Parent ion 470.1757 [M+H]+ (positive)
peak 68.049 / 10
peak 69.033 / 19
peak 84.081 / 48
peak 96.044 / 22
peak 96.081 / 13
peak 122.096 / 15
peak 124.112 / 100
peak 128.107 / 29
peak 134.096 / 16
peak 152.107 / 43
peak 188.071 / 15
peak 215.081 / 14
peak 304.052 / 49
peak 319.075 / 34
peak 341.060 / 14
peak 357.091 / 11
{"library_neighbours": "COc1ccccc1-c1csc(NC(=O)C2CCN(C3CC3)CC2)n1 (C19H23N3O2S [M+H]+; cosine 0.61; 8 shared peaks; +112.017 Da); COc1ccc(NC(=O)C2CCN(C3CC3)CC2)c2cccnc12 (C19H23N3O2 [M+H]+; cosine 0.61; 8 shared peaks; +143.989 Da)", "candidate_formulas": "C24H25ClFN5O2 (+0.7 ppm), C22H29F2N3O2S2 (+3.2 ppm), C19H28ClN7O3S (+4.6 ppm); 127 CHNOPSFCl formulas within 5 ppm", "formula": "C24H25ClFN5O2", "diagnostic_ions": "84.081 = tetrahydropyridinium (piperidine type)", "smiles": "COc1cc2ncnc(Nc3ccc(F)c(Cl)c3)c2cc1NC(=O)C=CCN1CCCCC1", "name": "Dacomitinib", "instrument": "Orbitrap ID-X", "collision_energy": "NCE 60"}
